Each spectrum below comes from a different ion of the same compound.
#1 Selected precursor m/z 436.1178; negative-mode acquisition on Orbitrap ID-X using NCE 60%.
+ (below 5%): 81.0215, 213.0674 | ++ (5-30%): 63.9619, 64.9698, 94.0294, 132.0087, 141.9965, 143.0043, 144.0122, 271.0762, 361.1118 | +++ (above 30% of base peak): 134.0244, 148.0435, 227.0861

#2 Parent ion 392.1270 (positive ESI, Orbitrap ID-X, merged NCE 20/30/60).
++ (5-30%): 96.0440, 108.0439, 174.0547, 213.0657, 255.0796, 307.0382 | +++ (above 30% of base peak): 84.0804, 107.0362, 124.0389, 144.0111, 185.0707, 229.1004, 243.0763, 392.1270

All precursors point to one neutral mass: 391.1196 from 436.1178 as [M+HCOO]-; 391.1197 from 392.1270 as [M+H]+.
What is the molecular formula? C18H21N3O5S. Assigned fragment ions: from the [M+H]+ precursor, 243.0763 C13H11N2O3+, 229.1004 C10H17N2O2S+, 185.0707 C11H9N2O+, 144.0111 C5H6NO2S+, 84.0804 C5H10N+. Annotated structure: Cn1cc(S(=O)(=O)N2CCCCC2)cc1C(=O)Nc1ccc2c(c1)OCO2.
